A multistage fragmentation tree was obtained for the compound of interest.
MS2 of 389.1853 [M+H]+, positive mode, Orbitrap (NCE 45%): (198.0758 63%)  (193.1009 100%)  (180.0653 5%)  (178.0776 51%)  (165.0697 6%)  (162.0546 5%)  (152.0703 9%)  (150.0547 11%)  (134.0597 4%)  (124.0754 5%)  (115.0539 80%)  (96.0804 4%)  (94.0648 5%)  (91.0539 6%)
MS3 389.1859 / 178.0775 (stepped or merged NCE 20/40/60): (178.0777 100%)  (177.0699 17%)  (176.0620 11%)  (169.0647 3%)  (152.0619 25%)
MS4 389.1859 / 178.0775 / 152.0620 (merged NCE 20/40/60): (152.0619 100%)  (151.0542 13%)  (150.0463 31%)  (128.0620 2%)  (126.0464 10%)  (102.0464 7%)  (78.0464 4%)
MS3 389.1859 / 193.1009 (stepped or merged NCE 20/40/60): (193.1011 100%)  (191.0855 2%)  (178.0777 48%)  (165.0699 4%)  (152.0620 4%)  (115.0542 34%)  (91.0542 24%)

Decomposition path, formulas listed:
C24H25N2O3+, minus C10H15N2O3 gives C14H10+, minus C2H2 gives C12H8+
C24H25N2O3+, minus C9H12N2O3 gives C15H13+
1. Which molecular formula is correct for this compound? C24H24N2O3
2. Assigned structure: c12ccccc1CN(C(=O)c1coc(C3CCOCC3)n1)CC2c1ccccc1
